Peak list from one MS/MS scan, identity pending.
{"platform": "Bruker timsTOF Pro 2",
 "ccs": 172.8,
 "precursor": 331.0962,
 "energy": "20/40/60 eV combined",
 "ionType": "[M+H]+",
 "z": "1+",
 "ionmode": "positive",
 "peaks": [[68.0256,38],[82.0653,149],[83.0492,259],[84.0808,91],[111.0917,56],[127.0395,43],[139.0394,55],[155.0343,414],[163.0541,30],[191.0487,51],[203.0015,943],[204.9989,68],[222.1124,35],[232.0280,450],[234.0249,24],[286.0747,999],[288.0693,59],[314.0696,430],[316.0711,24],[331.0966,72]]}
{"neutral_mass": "330.0886", "precursor_ion": "C13H19N2O6S+", "fragments": "314.0696 C13H16NO6S+; 286.0747 C12H16NO5S+; 232.0280 C8H10NO5S+; 203.0015 C7H7O5S+; 83.0492 C5H7O+", "neutral_losses": "H3N (ammonia) to 314.0696; CH3NO (formamide (or NH3 + CO)) to 286.0747", "diagnostic_ions": "84.0808 = tetrahydropyridinium (piperidine type)", "formula": "C13H18N2O6S", "rdbe": "6", "groups": "ester; amide; methoxy; sulfonamide; piperidine; furan", "smiles": "COC(=O)c1cc(S(=O)(=O)N2CCC(C(N)=O)CC2)c(C)o1"}
